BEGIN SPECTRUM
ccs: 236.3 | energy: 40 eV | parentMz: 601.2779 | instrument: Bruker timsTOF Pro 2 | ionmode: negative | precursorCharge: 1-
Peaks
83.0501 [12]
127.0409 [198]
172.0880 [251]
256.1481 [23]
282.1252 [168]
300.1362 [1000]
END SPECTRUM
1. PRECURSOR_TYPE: [2M-H]-
2. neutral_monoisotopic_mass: 301.1426
3. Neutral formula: C16H19N3O3
4. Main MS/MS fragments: 300.1362 C16H18N3O3-, 282.1252 C16H16N3O2-, 172.0880 C10H10N3-, 127.0409 C6H7O3-
5. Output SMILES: CC(C)(CC(=O)Nc1cccc(Cn2cccn2)c1)C(=O)O
